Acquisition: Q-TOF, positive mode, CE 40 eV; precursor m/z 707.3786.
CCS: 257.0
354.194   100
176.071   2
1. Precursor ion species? [2M+H]+
2. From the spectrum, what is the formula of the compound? C19H23N5O2
3. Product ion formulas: 354.194 C19H24N5O2+
4. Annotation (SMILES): CC(=O)NCc1ccc(C(=O)NCc2nnc(C3CC3)n2C2CC2)cc1
